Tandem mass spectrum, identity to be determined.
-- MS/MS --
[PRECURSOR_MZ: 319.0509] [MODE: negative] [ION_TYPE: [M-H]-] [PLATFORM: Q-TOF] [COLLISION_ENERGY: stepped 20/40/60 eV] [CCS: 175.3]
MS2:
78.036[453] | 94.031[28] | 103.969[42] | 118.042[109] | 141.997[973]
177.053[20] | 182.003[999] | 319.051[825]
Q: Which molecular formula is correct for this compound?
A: C13H12N4O4S
Q: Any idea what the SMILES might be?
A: Cc1cc(-c2nnc(NS(=O)(=O)c3cccnc3)o2)c(C)o1
